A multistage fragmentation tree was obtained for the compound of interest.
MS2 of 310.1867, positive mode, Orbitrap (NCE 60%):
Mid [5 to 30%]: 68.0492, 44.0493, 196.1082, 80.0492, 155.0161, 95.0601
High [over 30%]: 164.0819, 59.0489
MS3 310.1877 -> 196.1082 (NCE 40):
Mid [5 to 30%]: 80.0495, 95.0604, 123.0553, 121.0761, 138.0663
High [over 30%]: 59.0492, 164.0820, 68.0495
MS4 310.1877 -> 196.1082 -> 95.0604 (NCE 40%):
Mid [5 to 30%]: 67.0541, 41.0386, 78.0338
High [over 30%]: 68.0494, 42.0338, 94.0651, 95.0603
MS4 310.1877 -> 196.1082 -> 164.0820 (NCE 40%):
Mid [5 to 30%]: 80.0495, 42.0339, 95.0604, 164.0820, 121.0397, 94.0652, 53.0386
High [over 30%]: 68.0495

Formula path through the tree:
C14H24N5O3+ -(C5H10N2O)-> C9H14N3O2+ -(C4H7NO2)-> C5H7N2+
C14H24N5O3+ -(C5H10N2O)-> C9H14N3O2+ -(CH4O)-> C8H10N3O+
Q: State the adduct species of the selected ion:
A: [M+H]+
Q: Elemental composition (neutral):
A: C14H23N5O3
Q: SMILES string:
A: COCCn1nc(C)c(NC(=O)N2CCNC(=O)C2C)c1C
